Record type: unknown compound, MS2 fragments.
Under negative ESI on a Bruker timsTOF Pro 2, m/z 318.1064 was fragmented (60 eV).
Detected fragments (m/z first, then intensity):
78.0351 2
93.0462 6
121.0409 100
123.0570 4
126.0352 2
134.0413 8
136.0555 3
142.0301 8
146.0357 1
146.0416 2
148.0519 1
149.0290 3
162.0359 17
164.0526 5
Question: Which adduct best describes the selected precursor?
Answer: [M-H]-
Question: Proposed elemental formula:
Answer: C16H15F2N3O2
Question: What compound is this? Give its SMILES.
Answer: O=C(CCc1cc(F)ccc1F)N1CCc2nc[nH]c(=O)c2C1
